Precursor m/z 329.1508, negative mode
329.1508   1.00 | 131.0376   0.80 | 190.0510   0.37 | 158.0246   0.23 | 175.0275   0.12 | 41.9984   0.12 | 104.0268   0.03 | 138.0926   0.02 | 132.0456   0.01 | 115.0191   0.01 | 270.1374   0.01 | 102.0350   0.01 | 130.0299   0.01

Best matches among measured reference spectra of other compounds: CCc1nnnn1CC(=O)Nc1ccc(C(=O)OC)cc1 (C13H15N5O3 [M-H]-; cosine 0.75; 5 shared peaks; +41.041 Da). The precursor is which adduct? [M-H]-. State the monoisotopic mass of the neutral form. 330.1580. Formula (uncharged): C18H22N2O4. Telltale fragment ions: 41.9984 = cyanate. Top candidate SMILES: COC(=O)c1cc2cc(NC(=O)CCC3CCNCC3)ccc2o1. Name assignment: methyl 5-[3-(piperidin-4-yl)propanamido]-1-benzofuran-2-carboxylate. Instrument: Orbitrap ID-X, MSn scans merged into one pseudo-MS2. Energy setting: stepped or merged NCE 20/40/45/60.
